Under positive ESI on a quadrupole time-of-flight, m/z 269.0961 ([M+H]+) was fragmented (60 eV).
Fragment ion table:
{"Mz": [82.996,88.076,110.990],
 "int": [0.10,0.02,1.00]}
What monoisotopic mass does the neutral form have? 268.0882
Composition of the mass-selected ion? C12H17N2O3S+
Peak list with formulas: 110.990 C5H3OS+; 82.996 C4H3S+
Suggest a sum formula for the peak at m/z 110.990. C5H3OS+
The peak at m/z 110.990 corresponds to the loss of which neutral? C7H14N2O2
Candidate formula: C12H16N2O3S
How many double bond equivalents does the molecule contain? 6
Substructure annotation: amide, morpholine, thiophene
Name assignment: N-[3-(morpholin-4-yl)-3-oxopropyl]thiophene-2-carboxamide
Annotated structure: O=C(NCCC(=O)N1CCOCC1)c1cccs1
